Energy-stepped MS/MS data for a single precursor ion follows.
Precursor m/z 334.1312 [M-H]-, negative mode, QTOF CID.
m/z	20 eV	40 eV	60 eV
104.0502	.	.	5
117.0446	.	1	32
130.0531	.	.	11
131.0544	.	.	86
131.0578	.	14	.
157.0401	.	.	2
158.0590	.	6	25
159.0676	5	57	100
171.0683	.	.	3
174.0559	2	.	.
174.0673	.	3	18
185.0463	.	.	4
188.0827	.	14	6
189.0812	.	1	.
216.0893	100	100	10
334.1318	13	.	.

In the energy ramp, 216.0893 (C10H10N5O-) starts as the base peak and 159.0676 (C8H7N4-) ends as it.
1. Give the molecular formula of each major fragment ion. 216.0893 C10H10N5O-; 159.0676 C8H7N4-; 130.0531 C8H6N2-; 117.0446 C7H5N2-
2. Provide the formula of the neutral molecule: C18H17N5O2
3. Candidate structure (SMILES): c1(-c2ccc(NC(=O)CNC(=O)Cc3ccccc3)cc2)nnc[nH]1
4. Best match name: 2-phenyl-N-({[4-(4H-1,2,4-triazol-3-yl)phenyl]carbamoyl}methyl)acetamide
